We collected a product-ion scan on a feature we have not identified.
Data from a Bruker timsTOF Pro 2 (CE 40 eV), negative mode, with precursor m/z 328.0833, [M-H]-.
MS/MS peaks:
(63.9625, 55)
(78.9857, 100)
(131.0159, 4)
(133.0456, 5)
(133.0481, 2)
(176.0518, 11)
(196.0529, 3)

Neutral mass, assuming [M-H]-: 328.0833 + 1.0073 = 329.0906 Da.
Taking C15H17F2NO3S from the 63 candidates at 10 ppm (+2.6 ppm error, RDBE 7).
Working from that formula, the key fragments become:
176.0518 C10H7FNO-, loss of C5H9FO2S
133.0456 C9H6F-, loss of C6H10FNO3S
78.9857 CH3O2S-, loss of C14H13F2NO
63.9625 O2S-, loss of C15H16F2NO
Candidate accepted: CC1(NC(=O)C2CC2c2cccc(F)c2F)CCS(=O)(=O)C1, C15H17F2NO3S.
